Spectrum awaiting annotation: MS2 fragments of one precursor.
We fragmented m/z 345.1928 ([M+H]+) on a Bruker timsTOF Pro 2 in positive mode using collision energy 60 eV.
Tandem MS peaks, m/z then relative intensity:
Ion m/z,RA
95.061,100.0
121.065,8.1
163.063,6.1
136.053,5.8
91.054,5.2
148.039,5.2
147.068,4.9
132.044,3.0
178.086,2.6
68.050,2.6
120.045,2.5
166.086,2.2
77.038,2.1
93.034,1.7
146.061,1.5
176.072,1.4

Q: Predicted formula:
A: C18H24N4O3
Q: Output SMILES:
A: COc1cc(OC)cc(N2CCC(N(C)Cc3ccnn3C)C2=O)c1
